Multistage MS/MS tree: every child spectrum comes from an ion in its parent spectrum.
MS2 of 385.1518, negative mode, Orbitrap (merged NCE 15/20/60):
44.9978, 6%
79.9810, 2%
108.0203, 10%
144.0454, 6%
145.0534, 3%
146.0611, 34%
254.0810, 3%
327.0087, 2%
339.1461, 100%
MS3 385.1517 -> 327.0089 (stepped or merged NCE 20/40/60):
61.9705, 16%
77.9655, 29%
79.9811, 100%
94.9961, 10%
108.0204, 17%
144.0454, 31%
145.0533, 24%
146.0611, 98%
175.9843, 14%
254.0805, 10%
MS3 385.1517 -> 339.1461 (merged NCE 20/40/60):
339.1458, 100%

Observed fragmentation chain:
C19H21N4O5- -(CH2O2)-> C18H19N4O3-
Question: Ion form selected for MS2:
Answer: [M+HCOO]-
Question: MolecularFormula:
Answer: C18H20N4O3
Question: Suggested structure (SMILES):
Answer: O=C1CCc2cc(C(=O)Nc3cnn(CC4CCCO4)c3)ccc2N1
